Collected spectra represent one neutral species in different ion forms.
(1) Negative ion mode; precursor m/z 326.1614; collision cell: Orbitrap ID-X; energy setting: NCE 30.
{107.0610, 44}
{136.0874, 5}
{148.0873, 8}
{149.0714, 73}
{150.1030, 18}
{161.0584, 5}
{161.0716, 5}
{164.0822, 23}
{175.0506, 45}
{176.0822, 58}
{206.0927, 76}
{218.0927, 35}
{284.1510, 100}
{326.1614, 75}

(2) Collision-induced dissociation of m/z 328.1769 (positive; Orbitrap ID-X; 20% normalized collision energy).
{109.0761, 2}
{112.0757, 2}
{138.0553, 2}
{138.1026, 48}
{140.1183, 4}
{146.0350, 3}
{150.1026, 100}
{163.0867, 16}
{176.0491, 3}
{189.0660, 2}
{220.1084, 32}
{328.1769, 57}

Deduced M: 327.1687 from 326.1614 as [M-H]-, 327.1696 from 328.1769 as [M+H]+.
formula	C17H21N5O2
fragments	from the [M-H]- precursor, 284.1510 C15H18N5O-, 206.0927 C10H12N3O2-, 176.0822 C9H10N3O-, 175.0506 C9H7N2O2-, 149.0714 C8H9N2O-
smiles	C1(C)CN(CC(=O)Nc2cccc(NC(C)=O)c2)Cc2cn[nH]c21
